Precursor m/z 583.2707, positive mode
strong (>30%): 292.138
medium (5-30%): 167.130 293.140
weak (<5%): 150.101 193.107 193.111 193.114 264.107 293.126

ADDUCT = [2M+H]+
NEUTRAL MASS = 291.1307
FORMULA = C11H16F3N5O
PRECURSOR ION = C22H33F6N10O2+
FRAGMENTS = 292.138 C11H17F3N5O+; 167.130 C8H15N4+
SMILES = Cn1c(CNC(=O)NCC(F)(F)F)nnc1C1CCC1
INSTRUMENT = Bruker timsTOF Pro 2
COLLISION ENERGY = 40 eV
CCS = 224.5
